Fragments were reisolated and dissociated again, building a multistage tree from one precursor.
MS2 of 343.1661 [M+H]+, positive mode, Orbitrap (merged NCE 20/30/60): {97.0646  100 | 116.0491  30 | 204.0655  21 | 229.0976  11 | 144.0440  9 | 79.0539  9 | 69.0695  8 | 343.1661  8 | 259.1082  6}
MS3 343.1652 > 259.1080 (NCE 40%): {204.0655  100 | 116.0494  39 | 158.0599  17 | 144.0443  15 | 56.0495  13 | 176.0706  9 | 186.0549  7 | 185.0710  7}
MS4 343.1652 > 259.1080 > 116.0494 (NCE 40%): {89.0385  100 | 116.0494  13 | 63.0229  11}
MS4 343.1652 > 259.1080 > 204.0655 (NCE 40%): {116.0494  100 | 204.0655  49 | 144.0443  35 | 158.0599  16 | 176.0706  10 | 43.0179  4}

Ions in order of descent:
C19H23N2O4+ -(C5H8O)-> C14H15N2O3+ -(C6H9NO3)-> C8H6N+
C19H23N2O4+ -(C5H8O)-> C14H15N2O3+ -(C3H5N)-> C11H10NO3+
- Deduce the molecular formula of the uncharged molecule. C19H22N2O4
- Putative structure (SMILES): C1CCC2(CO1)CN(C(=O)c1nc(-c3ccccc3)oc1C)CCO2
